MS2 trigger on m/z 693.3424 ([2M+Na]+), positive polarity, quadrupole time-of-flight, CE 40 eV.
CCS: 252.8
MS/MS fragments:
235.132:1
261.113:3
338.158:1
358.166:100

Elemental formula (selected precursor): C32H44F2N10NaO4+. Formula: C16H22FN5O2. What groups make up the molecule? tertiary amine; urea; pyrrolidine; furan; pyrazole. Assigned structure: Cn1nccc1CN1CC(F)CC1CNC(=O)NCc1ccoc1. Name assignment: 3-{[(2S,4S)-4-fluoro-1-[(1-methyl-1H-pyrazol-5-yl)methyl]pyrrolidin-2-yl]methyl}-1-[(furan-3-yl)methyl]urea.
